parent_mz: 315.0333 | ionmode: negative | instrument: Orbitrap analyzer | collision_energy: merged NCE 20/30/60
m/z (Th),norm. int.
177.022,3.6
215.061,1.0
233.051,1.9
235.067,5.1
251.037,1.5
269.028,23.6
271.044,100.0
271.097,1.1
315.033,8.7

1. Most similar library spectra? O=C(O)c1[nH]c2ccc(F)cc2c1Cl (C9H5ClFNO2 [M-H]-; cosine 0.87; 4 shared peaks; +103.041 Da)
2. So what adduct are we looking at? [M-H]-
3. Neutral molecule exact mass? 316.0415
4. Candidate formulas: C9H7ClF2N8O (+2.0 ppm), C16H10ClFN2O2 (-2.9 ppm), C8H12Cl2F2N6O (-3.8 ppm); 47 CHNOPSFCl formulas within 5 ppm
5. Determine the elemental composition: C16H10ClFN2O2
6. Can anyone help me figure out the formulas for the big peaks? 271.044 C15H9ClFN2-, 269.028 C15H7ClFN2-, 235.067 C15H8FN2-
7. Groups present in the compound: carboxylic acid, aniline nitrogen, benzene ring, pyridine, aryl fluoride, aryl chloride
8. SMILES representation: O=C(O)c1cc(Nc2ccc(F)cc2)c2cccc(Cl)c2n1
